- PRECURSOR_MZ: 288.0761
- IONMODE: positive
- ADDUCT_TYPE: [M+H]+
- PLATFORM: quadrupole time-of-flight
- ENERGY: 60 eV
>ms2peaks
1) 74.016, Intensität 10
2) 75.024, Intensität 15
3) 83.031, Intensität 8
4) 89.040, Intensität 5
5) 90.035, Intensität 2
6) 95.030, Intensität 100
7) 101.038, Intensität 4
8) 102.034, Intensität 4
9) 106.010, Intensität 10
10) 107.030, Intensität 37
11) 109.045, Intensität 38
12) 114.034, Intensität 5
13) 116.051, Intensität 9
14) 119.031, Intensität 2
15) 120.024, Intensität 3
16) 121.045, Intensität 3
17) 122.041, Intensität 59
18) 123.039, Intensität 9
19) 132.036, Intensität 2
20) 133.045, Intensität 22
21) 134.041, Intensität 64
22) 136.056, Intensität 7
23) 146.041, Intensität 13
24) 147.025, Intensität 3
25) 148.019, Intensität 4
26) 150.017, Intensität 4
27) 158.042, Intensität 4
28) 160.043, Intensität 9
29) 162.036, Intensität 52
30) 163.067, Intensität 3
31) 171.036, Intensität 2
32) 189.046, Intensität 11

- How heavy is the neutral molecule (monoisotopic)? 287.0682
- Composition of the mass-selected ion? C12H10F4N3O+
- List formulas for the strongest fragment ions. 189.046 C10H6FN2O+; 146.041 C9H5FN+; 106.010 C3H2F2NO+
- Interpret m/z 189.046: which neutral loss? C2H4F3N
- Formula: C12H9F4N3O
- Best-matching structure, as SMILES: O=C(NCC(F)(F)F)c1c[nH]nc1-c1ccc(F)cc1
